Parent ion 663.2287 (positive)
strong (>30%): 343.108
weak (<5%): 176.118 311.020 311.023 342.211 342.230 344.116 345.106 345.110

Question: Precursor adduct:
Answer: [2M+Na]+
Question: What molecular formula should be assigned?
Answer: C16H20N2O3S
Question: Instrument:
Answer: Bruker timsTOF Pro 2
Question: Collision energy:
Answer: 40 eV
Question: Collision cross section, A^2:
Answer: 261.1
